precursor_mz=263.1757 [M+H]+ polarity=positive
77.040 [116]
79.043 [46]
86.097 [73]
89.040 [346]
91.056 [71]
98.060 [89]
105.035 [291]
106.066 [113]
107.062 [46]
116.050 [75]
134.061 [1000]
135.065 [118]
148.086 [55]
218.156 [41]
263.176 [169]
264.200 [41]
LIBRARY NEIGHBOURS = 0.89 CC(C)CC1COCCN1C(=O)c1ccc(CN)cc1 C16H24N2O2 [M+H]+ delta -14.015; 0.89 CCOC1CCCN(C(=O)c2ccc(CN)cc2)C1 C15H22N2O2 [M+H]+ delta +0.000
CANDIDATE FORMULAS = C15H22N2O2 (+1.1 ppm), C12H23FN2O3 (-3.2 ppm), C13H27O3P (-5.2 ppm), C8H19FN8O (+7.0 ppm); 7 CHNOPSFCl formulas within 10 ppm
FORMULA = C15H22N2O2
PRECURSOR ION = C15H23N2O2+
FRAGMENTS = 134.061 C8H8NO+, 105.035 C7H5O+, 89.040 C7H5+
SMILES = CN(CC1CCOCC1)C(=O)c1ccc(CN)cc1
NAME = 4-(aminomethyl)-N-methyl-N-[(oxan-4-yl)methyl]benzamide
INSTRUMENT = Bruker timsTOF Pro 2
COLLISION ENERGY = 20/40/60 eV combined
CCS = 168.0
